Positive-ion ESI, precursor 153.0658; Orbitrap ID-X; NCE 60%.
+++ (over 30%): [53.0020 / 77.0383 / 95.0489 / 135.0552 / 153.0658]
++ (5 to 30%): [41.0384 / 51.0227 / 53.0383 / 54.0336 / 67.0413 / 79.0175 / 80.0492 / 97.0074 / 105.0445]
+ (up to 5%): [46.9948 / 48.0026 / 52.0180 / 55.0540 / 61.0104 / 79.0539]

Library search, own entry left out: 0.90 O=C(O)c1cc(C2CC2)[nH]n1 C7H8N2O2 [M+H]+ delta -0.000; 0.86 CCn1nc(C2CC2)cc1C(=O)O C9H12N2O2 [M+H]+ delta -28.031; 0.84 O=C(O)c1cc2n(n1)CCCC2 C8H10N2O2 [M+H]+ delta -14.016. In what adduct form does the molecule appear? [M+H]+. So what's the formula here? C7H8N2O2. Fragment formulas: 135.0552 C7H7N2O+; 105.0445 C6H5N2+; 41.0384 C3H5+. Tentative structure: O=C(O)c1cc2n(n1)CCC2.
